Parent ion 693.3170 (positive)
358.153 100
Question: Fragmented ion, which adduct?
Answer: [2M+Na]+
Question: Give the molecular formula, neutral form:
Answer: C20H21N3O2
Question: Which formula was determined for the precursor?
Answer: C40H42N6NaO4+
Question: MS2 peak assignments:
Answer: 358.153 C20H21N3NaO2+
Question: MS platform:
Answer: Bruker timsTOF Pro 2
Question: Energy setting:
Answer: stepped 20/40/60 eV
Question: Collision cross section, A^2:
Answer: 253.8
